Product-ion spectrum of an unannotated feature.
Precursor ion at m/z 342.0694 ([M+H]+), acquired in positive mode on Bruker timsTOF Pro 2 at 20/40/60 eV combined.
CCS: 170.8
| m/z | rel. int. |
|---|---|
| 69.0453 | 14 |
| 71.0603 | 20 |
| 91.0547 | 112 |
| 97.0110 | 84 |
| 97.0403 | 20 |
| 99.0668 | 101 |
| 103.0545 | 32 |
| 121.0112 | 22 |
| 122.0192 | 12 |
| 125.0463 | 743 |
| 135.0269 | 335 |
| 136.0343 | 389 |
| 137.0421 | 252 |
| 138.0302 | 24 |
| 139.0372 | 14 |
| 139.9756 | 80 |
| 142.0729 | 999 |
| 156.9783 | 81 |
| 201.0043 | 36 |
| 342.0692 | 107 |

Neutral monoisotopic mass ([M+H]+): 342.0694 - 1.0073 = 341.0621 Da
Formula: C12H15N5O3S2, +1.4 ppm, RDBE 8 (one of 103 candidates at 10 ppm).
Fragment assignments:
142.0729 C4H8N5O+, loss of C8H8O2S2
137.0421 C8H9S+, loss of C4H7N5O3S
136.0343 C8H8S+, loss of C4H8N5O3S
135.0269 C8H7S+, loss of C4H9N5O3S
125.0463 C4H5N4O+, loss of C8H11NO2S2
99.0668 C3H7N4+, loss of C9H9NO3S2
97.0110 C5H5S+, loss of C7H11N5O3S
Interpreted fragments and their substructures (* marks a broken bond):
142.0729 *NC(=O)Nc1cn(C)nn1
125.0463 *C(=O)Nc1cn(C)nn1
99.0668 *Nc1cn(C)nn1
Compound: CC1CC(NC(=O)Nc2cn(C)nn2)c2ccsc2S1(=O)=O; Formula: C12H15N5O3S2
